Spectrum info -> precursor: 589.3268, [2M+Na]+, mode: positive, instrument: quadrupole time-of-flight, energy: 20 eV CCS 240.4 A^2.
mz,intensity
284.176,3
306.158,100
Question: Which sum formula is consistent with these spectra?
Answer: C17H21N3O
Question: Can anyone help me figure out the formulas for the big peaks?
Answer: 306.158 C17H21N3NaO+
